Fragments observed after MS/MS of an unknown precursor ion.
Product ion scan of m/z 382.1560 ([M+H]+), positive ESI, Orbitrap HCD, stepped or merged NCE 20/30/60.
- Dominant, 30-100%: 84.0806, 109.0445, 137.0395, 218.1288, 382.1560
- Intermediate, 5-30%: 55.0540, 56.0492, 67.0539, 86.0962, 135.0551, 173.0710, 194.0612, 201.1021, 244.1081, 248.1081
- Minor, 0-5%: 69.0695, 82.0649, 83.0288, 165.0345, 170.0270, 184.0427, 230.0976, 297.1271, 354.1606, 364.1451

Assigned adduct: [M+H]+. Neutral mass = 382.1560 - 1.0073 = 381.1487 Da.
Taking C21H20FN3O3 from the 47 candidates at 5 ppm (-0.4 ppm error, RDBE 13).
Assign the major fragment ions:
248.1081 C14H15FNO2+, loss of C7H6N2O
218.1288 C12H16N3O+, loss of C9H5FO2
137.0395 C8H6FO+, loss of C13H15N3O2
109.0445 C7H6F+, loss of C14H15N3O3; fluorobenzyl
86.0962 C5H12N+, loss of C16H9FN2O3
84.0806 C5H10N+, loss of C16H11FN2O3; tetrahydropyridinium (piperidine type)
56.0492 C3H6N+, loss of C18H15FN2O3
Structural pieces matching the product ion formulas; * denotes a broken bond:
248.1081 *C1CCN(C(=O)C2Cc3cc(F)ccc3O2)CC1
218.1288 *N1CCC(n2c(=O)[nH]c3ccccc32)CC1
137.0395 *C1Cc2cc(F)ccc2O1
109.0445 *Cc1cc(F)ccc1*
These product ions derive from O=C(C1Cc2cc(F)ccc2O1)N1CCC(n2c(=O)[nH]c3ccccc32)CC1, molecular formula C21H20FN3O3.
